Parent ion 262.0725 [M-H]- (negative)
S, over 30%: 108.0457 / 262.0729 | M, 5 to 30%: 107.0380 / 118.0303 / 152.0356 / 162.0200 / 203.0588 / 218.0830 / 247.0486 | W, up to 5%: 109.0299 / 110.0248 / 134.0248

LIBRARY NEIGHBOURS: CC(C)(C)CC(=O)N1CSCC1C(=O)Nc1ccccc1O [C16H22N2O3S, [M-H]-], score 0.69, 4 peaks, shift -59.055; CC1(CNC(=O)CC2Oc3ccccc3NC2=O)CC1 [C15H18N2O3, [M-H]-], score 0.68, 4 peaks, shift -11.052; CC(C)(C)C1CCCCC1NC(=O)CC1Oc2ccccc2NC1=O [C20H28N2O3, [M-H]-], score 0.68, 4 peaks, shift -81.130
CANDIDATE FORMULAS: C13H13NO5 (+1.5 ppm), C11H18FNOS2 (-6.1 ppm), C7H15F2NO7 (-7.2 ppm); 18 CHNOPSFCl formulas within 10 ppm
FORMULA: C13H13NO5
PRECURSOR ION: C13H12NO5-
NEUTRAL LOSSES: CO2 (carbon dioxide) to 218.0830
SMILES: CC1(C)CC(=O)N(c2ccc(C(=O)O)c(O)c2)C1=O
INSTRUMENT: Bruker timsTOF Pro 2
COLLISION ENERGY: 20/40/60 eV combined
CCS: 159.4
